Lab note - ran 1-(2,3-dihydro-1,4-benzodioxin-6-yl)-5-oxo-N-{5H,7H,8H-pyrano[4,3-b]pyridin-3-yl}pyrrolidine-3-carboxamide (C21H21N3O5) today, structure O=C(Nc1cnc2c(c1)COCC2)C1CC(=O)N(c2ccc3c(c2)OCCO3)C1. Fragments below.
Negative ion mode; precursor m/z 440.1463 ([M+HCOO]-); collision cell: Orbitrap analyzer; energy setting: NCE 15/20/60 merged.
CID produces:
| m/z | rel. int. |
|---|---|
| 53.003 | 3 |
| 119.061 | 2 |
| 149.072 | 12 |
| 157.077 | 3 |
| 173.072 | 16 |
| 176.035 | 5 |
| 201.067 | 5 |
| 203.082 | 79 |
| 231.077 | 54 |
| 232.061 | 2 |
| 394.140 | 100 |
